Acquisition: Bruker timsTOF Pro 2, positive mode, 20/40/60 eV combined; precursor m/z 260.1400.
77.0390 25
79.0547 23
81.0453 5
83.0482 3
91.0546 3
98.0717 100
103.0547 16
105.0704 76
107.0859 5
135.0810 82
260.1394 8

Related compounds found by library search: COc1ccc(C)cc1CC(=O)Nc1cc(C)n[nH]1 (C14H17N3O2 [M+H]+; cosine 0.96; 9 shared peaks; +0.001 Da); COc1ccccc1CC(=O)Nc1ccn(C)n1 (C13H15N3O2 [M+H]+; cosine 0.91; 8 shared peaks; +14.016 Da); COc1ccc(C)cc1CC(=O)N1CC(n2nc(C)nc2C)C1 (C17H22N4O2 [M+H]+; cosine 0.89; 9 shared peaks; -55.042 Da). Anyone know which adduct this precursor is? [M+H]+. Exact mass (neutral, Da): 259.1321. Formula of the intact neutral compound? C14H17N3O2. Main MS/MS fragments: 135.0810 C9H11O+; 107.0859 C8H11+; 105.0704 C8H9+; 103.0547 C8H7+; 98.0717 C4H8N3+; 81.0453 C4H5N2+; 79.0547 C6H7+; 77.0390 C6H5+. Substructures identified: amide, methoxy, benzene ring, pyrazole. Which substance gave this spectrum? 2-(2-methoxy-5-methylphenyl)-N-(1-methyl-1H-pyrazol-3-yl)acetamide. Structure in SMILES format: c1(OC)ccc(C)cc1CC(=O)Nc1ccn(C)n1.
